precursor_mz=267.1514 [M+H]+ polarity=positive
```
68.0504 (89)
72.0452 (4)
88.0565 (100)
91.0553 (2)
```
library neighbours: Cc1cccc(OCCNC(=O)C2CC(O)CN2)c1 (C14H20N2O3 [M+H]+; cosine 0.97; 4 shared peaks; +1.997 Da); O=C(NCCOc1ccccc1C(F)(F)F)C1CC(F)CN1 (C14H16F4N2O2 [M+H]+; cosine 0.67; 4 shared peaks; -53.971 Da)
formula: C14H19FN2O2
rdbe: 6
smiles: Cc1ccccc1OCCNC(=O)C1CC(F)CN1
name: (2R,4S)-4-fluoro-N-[2-(2-methylphenoxy)ethyl]pyrrolidine-2-carboxamide
instrument: Bruker timsTOF Pro 2
collision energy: 60 eV
ccs: 157.2
